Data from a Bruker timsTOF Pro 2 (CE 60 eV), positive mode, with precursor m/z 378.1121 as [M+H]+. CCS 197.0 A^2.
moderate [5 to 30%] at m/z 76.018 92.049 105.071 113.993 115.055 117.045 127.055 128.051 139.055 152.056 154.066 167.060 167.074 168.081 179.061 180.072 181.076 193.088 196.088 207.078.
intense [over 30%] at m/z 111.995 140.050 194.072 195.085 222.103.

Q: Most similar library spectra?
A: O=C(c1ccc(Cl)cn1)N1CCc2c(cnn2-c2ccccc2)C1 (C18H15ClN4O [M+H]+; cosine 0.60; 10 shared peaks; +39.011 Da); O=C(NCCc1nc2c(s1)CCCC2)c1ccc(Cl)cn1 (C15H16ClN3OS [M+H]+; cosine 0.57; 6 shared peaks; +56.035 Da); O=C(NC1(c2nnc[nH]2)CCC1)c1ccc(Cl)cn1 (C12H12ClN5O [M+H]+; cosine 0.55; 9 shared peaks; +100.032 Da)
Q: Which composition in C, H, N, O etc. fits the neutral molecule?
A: C20H16ClN5O
Q: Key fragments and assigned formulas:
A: 222.103 C14H12N3+, 194.072 C12H8N3+, 179.061 C12H7N2+, 111.995 C5H3ClN+, 76.018 C5H2N+
Q: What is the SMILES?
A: CCn1ncc2c(C(=O)Nc3ccc(Cl)cn3)cc(-c3ccccc3)nc21
